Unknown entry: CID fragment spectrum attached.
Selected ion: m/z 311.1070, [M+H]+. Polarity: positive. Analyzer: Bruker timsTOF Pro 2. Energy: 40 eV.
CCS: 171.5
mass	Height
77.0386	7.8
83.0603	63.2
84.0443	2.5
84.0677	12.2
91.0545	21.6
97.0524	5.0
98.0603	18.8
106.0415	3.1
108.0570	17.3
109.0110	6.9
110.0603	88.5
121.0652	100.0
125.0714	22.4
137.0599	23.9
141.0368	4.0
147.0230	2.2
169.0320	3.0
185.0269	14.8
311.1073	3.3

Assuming [M+H]+, subtracting the adduct gives 311.1070 - 1.0073 = 310.0997 Da for the neutral.
Filtering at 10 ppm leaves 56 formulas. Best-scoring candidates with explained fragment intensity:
C11H19FN2O5S -0.5 ppm, 97%
C12H12F2N6O2 +2.4 ppm, 94%
C14H18N2O4S +3.2 ppm, 97%
C9H19ClN6O2S +6.0 ppm, 97%
C8H19N6O3PS +6.5 ppm, 97%
Fragment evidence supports C14H18N2O4S and C11H19FN2O5S equally; accepted formula C14H18N2O4S at +3.2 ppm with RDBE 7.
How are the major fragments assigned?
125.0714 C6H9N2O+, loss of C8H10O3S
121.0652 C8H9O+, loss of C6H10N2O3S
110.0603 C6H8NO+, loss of C8H11NO3S
91.0545 C7H7+, loss of C7H12N2O4S
83.0603 C4H7N2+, loss of C10H12O4S
Matched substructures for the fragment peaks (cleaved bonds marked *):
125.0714 *NCc1oc(C)nc1C
121.0652 *c1ccc(OC)cc1C
110.0603 *Cc1oc(C)nc1C
91.0545 *c1ccc(*)c(C)c1
Our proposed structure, COc1ccc(S(=O)(=O)NCc2oc(C)nc2C)c(C)c1, matches the formula C14H18N2O4S.
